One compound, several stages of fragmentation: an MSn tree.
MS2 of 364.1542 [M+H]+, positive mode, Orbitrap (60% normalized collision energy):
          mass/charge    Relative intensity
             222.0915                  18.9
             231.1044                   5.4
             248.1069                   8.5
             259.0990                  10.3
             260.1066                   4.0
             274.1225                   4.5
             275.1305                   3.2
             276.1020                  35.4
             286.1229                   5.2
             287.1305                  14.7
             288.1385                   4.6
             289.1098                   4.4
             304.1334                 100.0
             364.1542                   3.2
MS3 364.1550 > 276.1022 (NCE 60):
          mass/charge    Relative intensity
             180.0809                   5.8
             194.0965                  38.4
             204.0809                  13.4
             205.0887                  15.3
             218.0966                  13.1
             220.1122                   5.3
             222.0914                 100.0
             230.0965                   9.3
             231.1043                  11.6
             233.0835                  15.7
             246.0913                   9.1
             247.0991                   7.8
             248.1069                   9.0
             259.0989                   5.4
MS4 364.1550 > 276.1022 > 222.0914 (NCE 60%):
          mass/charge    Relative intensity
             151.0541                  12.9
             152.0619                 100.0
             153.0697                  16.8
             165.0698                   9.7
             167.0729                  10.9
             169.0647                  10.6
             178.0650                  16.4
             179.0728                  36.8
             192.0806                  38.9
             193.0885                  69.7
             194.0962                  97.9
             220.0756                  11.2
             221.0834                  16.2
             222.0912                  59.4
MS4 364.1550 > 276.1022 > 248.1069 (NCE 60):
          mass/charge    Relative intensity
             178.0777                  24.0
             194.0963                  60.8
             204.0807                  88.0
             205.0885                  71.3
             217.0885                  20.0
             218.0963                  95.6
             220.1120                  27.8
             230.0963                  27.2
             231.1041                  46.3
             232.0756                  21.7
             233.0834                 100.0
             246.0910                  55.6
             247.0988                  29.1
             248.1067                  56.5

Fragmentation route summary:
C22H22NO4+ -(C4H8O2)-> C18H14NO2+ -(C3H2O)-> C15H12NO+
C22H22NO4+ -(C4H8O2)-> C18H14NO2+ -(CO)-> C17H14NO+
{"formula": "C22H21NO4", "smiles": "COC(=O)C(O)c1c(C)nc2ccccc2c1-c1ccc2c(c1)CCCO2"}
